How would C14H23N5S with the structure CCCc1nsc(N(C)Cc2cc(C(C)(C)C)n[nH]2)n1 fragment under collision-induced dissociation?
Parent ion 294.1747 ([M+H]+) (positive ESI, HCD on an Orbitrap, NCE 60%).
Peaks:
30-100% at m/z 137.107,122.084.
5-30% at m/z 155.118,158.075,117.048.
0-5% at m/z 89.017,70.065,107.060,93.070,121.076.
